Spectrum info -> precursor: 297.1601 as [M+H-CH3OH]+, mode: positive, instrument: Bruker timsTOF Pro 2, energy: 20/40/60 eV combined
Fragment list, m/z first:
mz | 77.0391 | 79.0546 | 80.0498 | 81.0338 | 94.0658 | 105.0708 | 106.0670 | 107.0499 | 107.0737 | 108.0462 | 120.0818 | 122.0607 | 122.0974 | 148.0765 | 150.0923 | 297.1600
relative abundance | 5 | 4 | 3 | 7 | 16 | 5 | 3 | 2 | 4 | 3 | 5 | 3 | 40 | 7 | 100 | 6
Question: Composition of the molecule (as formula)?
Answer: C19H24N2O3
Question: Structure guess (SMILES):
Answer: COCc1ccc(C2CCCN2C(=O)NCCc2ccccc2)o1
